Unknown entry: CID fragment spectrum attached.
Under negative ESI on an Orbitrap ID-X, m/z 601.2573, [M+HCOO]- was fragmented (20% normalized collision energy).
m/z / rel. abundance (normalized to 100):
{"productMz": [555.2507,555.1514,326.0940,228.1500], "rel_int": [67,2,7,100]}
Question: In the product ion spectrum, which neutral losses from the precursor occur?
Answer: CH2O2 (formic acid from the adduct) to 555.2507
Question: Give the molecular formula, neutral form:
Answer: C31H33FN6O3
Question: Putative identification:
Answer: Pexmetinib
Question: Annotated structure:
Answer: Cc1ccc(-n2nc(C(C)(C)C)cc2NC(=O)NCc2cc(F)ccc2Oc2ccc3c(cnn3CCO)c2)cc1
